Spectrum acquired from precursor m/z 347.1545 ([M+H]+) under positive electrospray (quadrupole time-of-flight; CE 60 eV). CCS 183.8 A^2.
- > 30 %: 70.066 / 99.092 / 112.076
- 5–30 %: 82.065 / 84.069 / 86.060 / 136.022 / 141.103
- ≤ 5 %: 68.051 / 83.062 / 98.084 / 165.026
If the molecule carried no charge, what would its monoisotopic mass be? 346.1463
Which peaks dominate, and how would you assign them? 141.103 C7H13N2O+, 112.076 C6H10NO+, 99.092 C5H11N2+, 84.069 C4H8N2+, 70.066 C4H8N+
Fragment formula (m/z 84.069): C4H8N2+
Neutral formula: C17H22N4O2S
What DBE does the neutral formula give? 9
Identify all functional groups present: amide; tertiary amine; benzene ring; piperazine; thiazole
Annotation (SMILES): CC(=O)N1CCN(CC(=O)NCCc2nc3ccccc3s2)CC1
